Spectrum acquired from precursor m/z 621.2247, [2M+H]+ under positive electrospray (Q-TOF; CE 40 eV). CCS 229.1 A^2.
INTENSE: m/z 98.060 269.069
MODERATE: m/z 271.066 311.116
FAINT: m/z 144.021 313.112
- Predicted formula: C15H19ClN2O3
- Interpreted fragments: 311.116 C15H20ClN2O3+, 269.069 C12H14ClN2O3+, 98.060 C5H8NO+
- Annotation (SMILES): CC(C)Oc1c(Cl)cccc1NC(=O)C1CCCC(=O)N1
